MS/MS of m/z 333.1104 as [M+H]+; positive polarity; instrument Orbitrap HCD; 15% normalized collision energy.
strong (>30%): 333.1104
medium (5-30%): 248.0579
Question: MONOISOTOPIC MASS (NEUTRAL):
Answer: 332.1040
Question: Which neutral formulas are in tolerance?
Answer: C11H18Cl2N8 (-0.1 ppm), C15H25O2PS2 (-0.7 ppm), C16H17ClN4O2 (-2.6 ppm), C11H19F3N2O4S (+4.1 ppm), C14H16ClF3N4 (+4.7 ppm); 43 CHNOPSFCl formulas within 5 ppm
Question: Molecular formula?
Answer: C16H17ClN4O2
Question: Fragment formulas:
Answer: 248.0579 C12H11ClN3O+
Question: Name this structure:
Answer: 4-(6-chloroquinoxalin-2-yl)-N-cyclopropylmorpholine-2-carboxamide
Question: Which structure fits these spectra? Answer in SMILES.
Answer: O=C(NC1CC1)C1CN(c2cnc3cc(Cl)ccc3n2)CCO1
